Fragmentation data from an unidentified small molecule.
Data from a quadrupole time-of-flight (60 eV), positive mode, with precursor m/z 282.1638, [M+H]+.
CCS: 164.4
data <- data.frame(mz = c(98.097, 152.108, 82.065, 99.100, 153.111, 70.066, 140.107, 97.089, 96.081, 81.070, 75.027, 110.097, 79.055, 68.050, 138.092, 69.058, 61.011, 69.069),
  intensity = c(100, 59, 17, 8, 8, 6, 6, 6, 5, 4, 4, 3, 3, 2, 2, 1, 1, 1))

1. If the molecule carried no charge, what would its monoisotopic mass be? 281.1562
2. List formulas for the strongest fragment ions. 152.108 C9H14NO+; 98.097 C6H12N+; 82.065 C5H8N+
3. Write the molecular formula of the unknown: C14H23N3OS
4. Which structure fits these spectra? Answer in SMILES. CSCCC(=O)N1CCCCC1Cn1cc(C)cn1
5. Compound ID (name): 1-{2-[(4-methyl-1H-pyrazol-1-yl)methyl]piperidin-1-yl}-3-(methylsulfanyl)propan-1-one
